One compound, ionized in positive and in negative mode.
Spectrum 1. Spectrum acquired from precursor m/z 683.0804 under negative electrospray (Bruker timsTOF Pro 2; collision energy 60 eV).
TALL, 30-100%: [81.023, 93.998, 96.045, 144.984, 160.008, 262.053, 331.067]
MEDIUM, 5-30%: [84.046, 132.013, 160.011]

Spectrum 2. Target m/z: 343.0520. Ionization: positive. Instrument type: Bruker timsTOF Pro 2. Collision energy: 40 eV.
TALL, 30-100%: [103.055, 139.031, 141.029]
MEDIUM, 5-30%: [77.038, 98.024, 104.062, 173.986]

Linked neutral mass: 342.0438 from 683.0804 as [2M-H]-, 342.0447 from 343.0520 as [M+H]+
formula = C14H15ClN2O4S
fragments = from the [M+H]+ precursor, 173.986 C5H4NO4S+; 139.031 C8H8Cl+; 104.062 C8H8+; 103.055 C8H7+; 77.038 C6H5+
smiles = CNS(=O)(=O)c1ccc(C(=O)NC(C)c2ccc(Cl)cc2)o1
